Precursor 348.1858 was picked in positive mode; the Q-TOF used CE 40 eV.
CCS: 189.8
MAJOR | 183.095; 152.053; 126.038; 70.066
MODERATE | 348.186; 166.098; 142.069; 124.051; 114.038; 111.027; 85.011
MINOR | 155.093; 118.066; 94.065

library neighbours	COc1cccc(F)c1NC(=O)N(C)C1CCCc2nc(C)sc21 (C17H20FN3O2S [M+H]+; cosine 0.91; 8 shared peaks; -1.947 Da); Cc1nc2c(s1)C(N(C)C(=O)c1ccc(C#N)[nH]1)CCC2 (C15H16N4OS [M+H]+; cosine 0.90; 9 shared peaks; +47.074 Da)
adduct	[M+H]+
formula	C17H25N5OS
precursor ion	C17H26N5OS+
fragments	183.095 C9H15N2S+; 152.053 C8H10NS+; 126.038 C6H8NS+; 111.027 C6H7S+; 70.066 C4H8N+
smiles	N(C)(C(=O)Nc1cn(C)nc1C(C)C)C1CCCc2nc(C)sc21
